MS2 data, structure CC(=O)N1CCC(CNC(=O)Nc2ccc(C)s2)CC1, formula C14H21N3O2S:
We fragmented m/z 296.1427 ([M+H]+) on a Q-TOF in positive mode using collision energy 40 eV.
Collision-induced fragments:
|mass|Abundance|annotation|
|:-:|:-:|:-:|
|80.0498|23|C5H6N+|
|81.0576|53|C5H7N+|
|97.0112|4|C5H5S+|
|98.0973|54|C6H12N+|
|99.0139|3|C4H5NS+|
|112.0226|3|C5H6NS+|
|114.0381|100|C5H8NS+|
|140.0172|22|C6H6NOS+|
|140.1084|3|C8H14NO+|
|141.1030|65|C7H13N2O+|
|183.1133|10|C9H15N2O2+|
Collision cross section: 168.2
